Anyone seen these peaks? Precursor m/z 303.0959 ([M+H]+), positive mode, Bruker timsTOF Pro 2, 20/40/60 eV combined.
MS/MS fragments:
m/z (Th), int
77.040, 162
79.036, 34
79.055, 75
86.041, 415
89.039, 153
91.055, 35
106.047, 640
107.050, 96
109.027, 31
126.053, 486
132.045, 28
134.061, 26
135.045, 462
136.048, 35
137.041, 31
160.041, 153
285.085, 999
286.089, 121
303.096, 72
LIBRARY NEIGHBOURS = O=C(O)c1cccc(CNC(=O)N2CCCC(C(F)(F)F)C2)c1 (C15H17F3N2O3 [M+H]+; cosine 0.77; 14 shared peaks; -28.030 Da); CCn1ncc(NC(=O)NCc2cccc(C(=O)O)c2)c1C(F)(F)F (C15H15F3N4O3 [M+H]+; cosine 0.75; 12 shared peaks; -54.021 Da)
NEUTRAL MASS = 302.0878
FORMULA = C13H13F3N2O3
PRECURSOR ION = C13H14F3N2O3+
FRAGMENTS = 285.085 C13H12F3N2O2+, 126.053 C4H7F3N+, 109.027 C4H4F3+, 106.047 C4H6F2N+, 91.055 C7H7+, 86.041 C4H5FN+, 79.036 C3H5F2+
SMILES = O=C(NCc1cccc(C(=O)O)c1)NC1CC1C(F)(F)F
